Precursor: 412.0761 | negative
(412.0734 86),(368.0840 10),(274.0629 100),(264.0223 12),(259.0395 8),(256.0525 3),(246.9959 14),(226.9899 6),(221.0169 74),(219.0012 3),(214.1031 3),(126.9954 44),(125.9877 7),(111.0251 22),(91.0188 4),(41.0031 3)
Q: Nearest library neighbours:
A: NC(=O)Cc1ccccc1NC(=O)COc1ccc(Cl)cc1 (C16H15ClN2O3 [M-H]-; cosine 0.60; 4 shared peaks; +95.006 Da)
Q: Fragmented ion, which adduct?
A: [M-H]-
Q: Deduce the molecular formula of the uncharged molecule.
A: C22H17ClFNO4
Q: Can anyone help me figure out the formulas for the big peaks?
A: 274.0629 C15H13ClNO2-; 264.0223 C16H7ClNO-; 126.9954 C6H4ClO-; 125.9877 C6H3ClO-; 111.0251 C6H4FO-
Q: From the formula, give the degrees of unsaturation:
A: 14
Q: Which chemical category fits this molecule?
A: Benzoic acids and derivatives
Q: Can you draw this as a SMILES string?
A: CC(NC(=O)c1cc(Cl)ccc1Oc1ccc(F)cc1)c1ccc(C(=O)O)cc1
Q: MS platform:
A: Orbitrap ID-X, MSn scans merged into one pseudo-MS2
Q: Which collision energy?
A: merged NCE 20/30/40/60
